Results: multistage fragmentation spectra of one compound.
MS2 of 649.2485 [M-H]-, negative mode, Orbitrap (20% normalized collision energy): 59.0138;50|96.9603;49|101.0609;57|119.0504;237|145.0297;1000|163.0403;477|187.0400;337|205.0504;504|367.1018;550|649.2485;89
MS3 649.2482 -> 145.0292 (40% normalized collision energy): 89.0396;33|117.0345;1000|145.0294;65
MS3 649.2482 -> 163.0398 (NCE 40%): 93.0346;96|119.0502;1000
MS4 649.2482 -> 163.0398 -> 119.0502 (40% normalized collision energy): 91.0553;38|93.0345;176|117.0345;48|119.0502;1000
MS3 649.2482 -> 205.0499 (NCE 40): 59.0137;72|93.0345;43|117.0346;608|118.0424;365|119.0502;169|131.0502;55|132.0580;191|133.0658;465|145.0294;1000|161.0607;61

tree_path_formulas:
C32H41O14- -(C23H36O12)-> C9H5O2-
C32H41O14- -(C23H34O11)-> C9H7O3- -(CO2)-> C8H7O-
C32H41O14- -(C21H32O10)-> C11H9O4-
{"formula": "C32H42O14", "smiles": "c1cc(C=CC(=O)OC2C(OCC3=COC(OC(=O)CC(C)C)C4C3CCC4(O)COC(C)=O)OC(CO)C(O)C2O)ccc1O"}
